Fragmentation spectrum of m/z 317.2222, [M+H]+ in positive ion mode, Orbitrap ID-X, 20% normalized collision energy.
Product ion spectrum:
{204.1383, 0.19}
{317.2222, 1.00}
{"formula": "C19H28N2O2", "fragments": "204.1383 C13H18NO+", "groups": "amide; tertiary amine; benzene ring", "smiles": "CCC(C(=O)N1CCCN(C2CCOC2)CC1)c1ccccc1"}
